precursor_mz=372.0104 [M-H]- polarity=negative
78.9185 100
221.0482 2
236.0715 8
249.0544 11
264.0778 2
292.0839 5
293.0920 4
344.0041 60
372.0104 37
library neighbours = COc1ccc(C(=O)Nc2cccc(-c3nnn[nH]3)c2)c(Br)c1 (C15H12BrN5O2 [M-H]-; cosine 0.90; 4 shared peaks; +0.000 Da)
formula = C15H12BrN5O2
fragments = 293.0920 C15H11N5O2-; 292.0839 C15H10N5O2-; 78.9185 Br-
neutral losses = Br (a bromine radical) to 293.0920; BrH (hydrogen bromide) to 292.0839
smiles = COc1ccc(Br)c(C(=O)Nc2cccc(-c3nn[nH]n3)c2)c1
name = 2-bromo-5-methoxy-N-[3-(1H-1,2,3,4-tetrazol-5-yl)phenyl]benzamide
instrument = Orbitrap ID-X
collision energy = NCE 20%
